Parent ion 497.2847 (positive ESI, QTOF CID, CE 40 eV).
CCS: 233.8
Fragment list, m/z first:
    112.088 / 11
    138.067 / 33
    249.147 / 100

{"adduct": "[2M+H]+", "formula": "C11H16N6O", "rdbe": "7", "smiles": "c1(C)n[nH]c(C)c1NC(=O)Nc1cnn(CC)c1"}
